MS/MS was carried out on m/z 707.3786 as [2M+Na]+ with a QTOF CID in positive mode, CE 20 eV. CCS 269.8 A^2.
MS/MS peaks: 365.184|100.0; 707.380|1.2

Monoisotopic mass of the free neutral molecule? 342.1943
Which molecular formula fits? C20H26N2O3
